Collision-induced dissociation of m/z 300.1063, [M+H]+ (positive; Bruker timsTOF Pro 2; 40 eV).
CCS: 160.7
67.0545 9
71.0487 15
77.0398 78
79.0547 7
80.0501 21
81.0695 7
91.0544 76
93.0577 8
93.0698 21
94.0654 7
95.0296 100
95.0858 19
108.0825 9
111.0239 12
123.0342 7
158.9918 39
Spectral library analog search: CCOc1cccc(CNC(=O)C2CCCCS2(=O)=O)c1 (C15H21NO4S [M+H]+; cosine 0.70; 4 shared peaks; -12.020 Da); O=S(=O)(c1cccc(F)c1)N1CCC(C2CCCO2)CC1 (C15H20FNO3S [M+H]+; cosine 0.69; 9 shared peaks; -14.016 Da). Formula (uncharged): C14H18FNO3S. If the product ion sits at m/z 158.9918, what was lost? C8H15NO. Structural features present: methoxy; sulfonamide; benzene ring; aryl fluoride. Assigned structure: COC1CC(NS(=O)(=O)c2ccccc2F)C12CCC2.
